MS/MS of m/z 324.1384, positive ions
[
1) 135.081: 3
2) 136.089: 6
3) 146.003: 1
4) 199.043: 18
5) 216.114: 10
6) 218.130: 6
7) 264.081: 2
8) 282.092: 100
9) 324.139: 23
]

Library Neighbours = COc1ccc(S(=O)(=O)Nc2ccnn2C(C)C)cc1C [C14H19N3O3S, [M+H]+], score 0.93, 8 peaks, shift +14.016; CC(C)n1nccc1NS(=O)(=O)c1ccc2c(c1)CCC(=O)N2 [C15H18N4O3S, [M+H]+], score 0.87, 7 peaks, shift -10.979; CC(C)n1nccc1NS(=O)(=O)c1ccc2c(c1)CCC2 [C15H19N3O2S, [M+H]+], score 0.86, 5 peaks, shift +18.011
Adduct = [M+H]+
Neutral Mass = 323.1304
Candidate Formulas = C15H21N3O3S (+2.4 ppm), C13H26NO4PS (-2.8 ppm), C12H20ClF2N5O (-4.1 ppm), C13H23FNO5P (+4.1 ppm); 42 CHNOPSFCl formulas within 10 ppm
Formula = C15H21N3O3S
Smiles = COc1ccc(S(=O)(=O)Nc2ccnn2C(C)C)c(C)c1C
Instrument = Bruker timsTOF Pro 2
Collision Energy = 20 eV
Ccs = 176.1
